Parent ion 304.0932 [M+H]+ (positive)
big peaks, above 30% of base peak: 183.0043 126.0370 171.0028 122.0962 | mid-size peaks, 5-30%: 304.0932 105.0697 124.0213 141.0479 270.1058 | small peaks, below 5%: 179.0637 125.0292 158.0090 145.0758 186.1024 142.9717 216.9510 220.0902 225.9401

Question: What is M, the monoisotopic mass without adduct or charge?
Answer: 303.0864
Question: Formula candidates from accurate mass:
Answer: C14H13N3O5 (+1.3 ppm), C15H17N3S2 (-1.5 ppm), C15H9N7O (-3.1 ppm), C7H16ClF2N7S (+4.9 ppm); 24 CHNOPSFCl formulas within 5 ppm
Question: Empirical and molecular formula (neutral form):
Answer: C15H17N3S2
Question: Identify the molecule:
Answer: 1-(2-thienyl)ethanone N-(2-phenylethyl)thiosemicarbazone
Question: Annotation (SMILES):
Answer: N(N=C(C)c1cccs1)C(=S)NCCc1ccccc1
Question: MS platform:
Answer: Orbitrap ID-X
Question: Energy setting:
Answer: NCE 20%
